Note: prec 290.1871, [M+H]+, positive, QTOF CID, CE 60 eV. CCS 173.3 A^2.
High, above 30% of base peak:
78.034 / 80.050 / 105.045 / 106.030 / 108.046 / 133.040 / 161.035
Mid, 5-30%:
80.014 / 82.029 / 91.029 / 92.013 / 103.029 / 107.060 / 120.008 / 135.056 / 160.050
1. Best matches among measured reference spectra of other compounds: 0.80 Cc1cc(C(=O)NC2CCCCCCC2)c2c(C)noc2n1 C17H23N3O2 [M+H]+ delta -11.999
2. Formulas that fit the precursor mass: C9H23N9S (+0.4 ppm), C16H23N3O2 (+2.8 ppm), C15H28ClNO2 (-3.6 ppm), C13H27N3O2S (-8.9 ppm); 10 CHNOPSFCl formulas within 10 ppm
3. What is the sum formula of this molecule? C16H23N3O2
4. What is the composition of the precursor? C16H24N3O2+
5. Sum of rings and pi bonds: 7
6. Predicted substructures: amide; pyridine
7. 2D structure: CCC(CC)CN(CC)C(=O)c1cnc2onc(C)c2c1
8. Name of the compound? N-ethyl-N-(2-ethylbutyl)-3-methyl-[1,2]oxazolo[5,4-b]pyridine-5-carboxamide
